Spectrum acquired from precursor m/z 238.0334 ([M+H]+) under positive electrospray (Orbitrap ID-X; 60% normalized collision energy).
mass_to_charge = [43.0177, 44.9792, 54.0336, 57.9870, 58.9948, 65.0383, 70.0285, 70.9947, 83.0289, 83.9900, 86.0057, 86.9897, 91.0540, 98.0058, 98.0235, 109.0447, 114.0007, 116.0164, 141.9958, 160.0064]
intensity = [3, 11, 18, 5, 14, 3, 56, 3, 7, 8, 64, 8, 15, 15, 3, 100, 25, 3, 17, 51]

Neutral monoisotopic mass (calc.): 237.0260. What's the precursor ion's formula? C11H9FNO2S+. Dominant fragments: 141.9958 C5H4NO2S+, 114.0007 C4H4NOS+, 109.0447 C7H6F+, 91.0540 C7H7+, 86.0057 C3H4NS+. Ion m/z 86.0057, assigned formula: C3H4NS+. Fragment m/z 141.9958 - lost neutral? C6H5F. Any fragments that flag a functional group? 109.0447 = fluorobenzyl; 91.0540 = benzyl/tropylium. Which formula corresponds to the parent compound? C11H8FNO2S. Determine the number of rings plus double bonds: 8. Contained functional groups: carboxylic acid; benzene ring; thiazole; aryl fluoride. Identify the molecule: 2-[(4-fluorophenyl)methyl]-1,3-thiazole-5-carboxylic acid. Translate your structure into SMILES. O=C(O)c1cnc(Cc2ccc(F)cc2)s1.
